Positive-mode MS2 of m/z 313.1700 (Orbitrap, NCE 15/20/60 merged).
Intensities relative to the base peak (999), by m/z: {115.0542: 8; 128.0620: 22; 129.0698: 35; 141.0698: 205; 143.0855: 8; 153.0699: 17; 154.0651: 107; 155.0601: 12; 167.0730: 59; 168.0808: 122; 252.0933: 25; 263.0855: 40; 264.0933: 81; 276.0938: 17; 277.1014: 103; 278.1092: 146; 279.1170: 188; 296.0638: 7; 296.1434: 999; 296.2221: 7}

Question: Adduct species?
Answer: [M+H]+
Question: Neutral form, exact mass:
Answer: 312.1626
Question: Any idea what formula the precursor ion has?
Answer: C22H21N2+
Question: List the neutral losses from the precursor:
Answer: H3N (ammonia) to 296.1434
Question: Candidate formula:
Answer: C22H20N2
Question: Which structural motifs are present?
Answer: primary amine, benzene ring
Question: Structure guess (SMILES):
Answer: NC(c1cccc2ccccc12)C(N)c1cccc2ccccc12
